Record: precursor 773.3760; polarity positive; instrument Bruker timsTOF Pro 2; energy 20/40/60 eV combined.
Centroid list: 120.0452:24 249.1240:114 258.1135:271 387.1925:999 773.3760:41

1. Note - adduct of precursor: [2M+H]+
2. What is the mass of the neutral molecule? 386.1842
3. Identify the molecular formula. C21H26N2O5
4. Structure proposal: O=C(O)C1CCN(C(=O)c2ccc(NC(=O)C3CC34CCOCC4)cc2)CC1
5. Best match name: 1-(4-{6-oxaspiro[2.5]octane-1-amido}benzoyl)piperidine-4-carboxylic acid
